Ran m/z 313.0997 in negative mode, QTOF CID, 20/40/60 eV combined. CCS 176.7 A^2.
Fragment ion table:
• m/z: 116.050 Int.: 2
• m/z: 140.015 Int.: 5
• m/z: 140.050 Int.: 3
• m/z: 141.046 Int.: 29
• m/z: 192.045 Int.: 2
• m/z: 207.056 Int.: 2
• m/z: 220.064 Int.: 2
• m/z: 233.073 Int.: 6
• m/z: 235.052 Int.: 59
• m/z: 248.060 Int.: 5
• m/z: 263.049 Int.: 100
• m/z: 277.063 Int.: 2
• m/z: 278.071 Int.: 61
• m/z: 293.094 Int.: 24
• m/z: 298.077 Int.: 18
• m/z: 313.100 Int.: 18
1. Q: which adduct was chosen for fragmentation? [M-H]-
2. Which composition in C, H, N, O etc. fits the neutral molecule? C17H15FN2O3
3. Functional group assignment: amide; methoxy; benzene ring; indole; aryl fluoride
4. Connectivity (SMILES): N(C(=O)c1cc2ccccc2[nH]1)c1cc(OC)c(OC)cc1F
